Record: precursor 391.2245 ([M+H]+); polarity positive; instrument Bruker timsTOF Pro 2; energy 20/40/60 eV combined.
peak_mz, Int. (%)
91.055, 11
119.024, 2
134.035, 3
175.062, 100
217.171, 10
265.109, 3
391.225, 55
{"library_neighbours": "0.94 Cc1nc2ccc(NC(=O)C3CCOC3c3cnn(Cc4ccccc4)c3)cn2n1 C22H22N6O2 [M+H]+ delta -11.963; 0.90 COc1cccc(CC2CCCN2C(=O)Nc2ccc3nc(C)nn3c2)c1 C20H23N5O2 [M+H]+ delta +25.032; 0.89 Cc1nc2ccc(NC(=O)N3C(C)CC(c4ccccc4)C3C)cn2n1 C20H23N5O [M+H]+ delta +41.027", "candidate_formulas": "C22H26N6O (+1.1 ppm), C18H31F5O3 (-5.4 ppm), C24H35ClS (+6.2 ppm), C11H32ClFN10S (-8.3 ppm); 63 CHNOPSFCl formulas within 10 ppm", "formula": "C22H26N6O", "fragments": "265.109 C15H13N4O+, 217.171 C14H21N2+, 175.062 C8H7N4O+, 91.055 C7H7+", "diagnostic_ions": "91.055 = benzyl/tropylium", "smiles": "c1cc(NC(=O)N2CCC3(CCN(Cc4ccccc4)C3)C2)cn2nc(C)nc12"}
